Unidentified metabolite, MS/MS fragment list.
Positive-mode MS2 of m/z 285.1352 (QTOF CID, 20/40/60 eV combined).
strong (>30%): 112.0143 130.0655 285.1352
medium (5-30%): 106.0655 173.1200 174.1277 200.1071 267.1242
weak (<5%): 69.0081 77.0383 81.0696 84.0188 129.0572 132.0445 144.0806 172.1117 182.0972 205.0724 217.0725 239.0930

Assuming [M+H]+, subtracting the adduct gives 285.1352 - 1.0073 = 284.1279 Da for the neutral.
There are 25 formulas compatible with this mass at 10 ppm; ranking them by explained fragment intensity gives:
C15H16N4O2 +2.1 ppm, 100%
C12H17FN4O3 -1.9 ppm, 96%
C7H18ClFN8O +1.1 ppm, 88%
C12H20N4O2S -9.8 ppm, 82%
C15H16N4O2 was retained as the molecular formula: +2.1 ppm, RDBE 10, best fragment agreement.
Breaking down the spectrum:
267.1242 C15H15N4O+, loss of water (H2O)
200.1071 C13H14NO+, loss of C2H3N3O
174.1277 C12H16N+, loss of C3HN3O2
173.1200 C12H15N+, loss of C3H2N3O2
130.0655 C9H8N+, loss of C6H9N3O2
112.0143 C3H2N3O2+, loss of C12H15N
106.0655 C7H8N+, loss of C8H9N3O2
So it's O=C(c1nc(=O)[nH][nH]1)N1CC2(CCCC2)c2ccccc21, which fits C15H16N4O2.
